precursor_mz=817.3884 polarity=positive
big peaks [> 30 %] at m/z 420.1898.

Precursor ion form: [2M+Na]+. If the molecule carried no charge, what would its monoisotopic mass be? 397.2002. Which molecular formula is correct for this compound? C22H27N3O4. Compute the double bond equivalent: 11. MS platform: Bruker timsTOF Pro 2. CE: 20 eV. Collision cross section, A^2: 272.9.
